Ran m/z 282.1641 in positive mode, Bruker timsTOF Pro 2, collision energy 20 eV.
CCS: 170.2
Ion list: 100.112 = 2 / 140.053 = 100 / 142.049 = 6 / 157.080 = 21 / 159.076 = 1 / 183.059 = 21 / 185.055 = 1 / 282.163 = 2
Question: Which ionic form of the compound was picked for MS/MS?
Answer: [M+H]+
Question: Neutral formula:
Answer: C14H23N3OS
Question: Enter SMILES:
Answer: CCc1cnc(C(C)NC(=O)NCC2(CC)CC2)s1
